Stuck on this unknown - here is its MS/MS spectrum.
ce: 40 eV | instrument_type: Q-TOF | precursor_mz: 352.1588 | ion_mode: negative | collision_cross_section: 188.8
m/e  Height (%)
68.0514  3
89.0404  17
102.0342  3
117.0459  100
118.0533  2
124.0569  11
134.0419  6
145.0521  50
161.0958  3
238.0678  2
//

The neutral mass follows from [M-H]- as 352.1588 + 1.0073 = 353.1661 Da.
Taking C19H20FN5O from the 44 candidates at 10 ppm (+2.5 ppm error, RDBE 12).
Fragment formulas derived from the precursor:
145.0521 C7H5N4-, loss of C12H14FNO
134.0419 C8H5FN-, loss of C11H14N4O
124.0569 C7H7FN-, loss of C12H12N4O
Portions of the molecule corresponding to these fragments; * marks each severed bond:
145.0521 *n1nnc(-c2ccccc2)n1
124.0569 *Nc1cc(F)ccc1C
In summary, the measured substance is Cc1ccc(F)cc1NC(=O)C(C(C)C)n1nnc(-c2ccccc2)n1, of composition C19H20FN5O.
